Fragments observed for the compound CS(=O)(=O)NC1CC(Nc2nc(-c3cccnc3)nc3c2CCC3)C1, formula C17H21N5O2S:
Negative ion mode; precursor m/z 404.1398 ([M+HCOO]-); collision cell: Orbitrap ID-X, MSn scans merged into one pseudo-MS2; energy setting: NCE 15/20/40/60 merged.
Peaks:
52.0192(3)
63.9624(4)
66.0349(17)
78.9733(5)
93.9968(24)
103.9938(3)
107.0616(7)
146.0280(10)
209.0834(18)
211.0988(100)
358.1337(83)
